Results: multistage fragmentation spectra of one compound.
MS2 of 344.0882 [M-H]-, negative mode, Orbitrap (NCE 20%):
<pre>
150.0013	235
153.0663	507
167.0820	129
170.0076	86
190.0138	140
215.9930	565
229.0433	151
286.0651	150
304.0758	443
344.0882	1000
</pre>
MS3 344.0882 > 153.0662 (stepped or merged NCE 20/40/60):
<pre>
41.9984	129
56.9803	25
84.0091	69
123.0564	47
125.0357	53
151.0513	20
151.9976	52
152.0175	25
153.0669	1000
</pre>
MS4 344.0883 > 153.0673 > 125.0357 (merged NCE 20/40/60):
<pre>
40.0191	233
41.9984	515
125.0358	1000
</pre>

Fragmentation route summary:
C14H16F2N3O3S- -(C7H7F2NOS)-> C7H9N2O2- -(C2H4)-> C5H5N2O2-
FORMULA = C14H17F2N3O3S
SMILES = CNC(=O)C1CCCN1C(=O)CNC(=O)c1ccsc1C(F)F
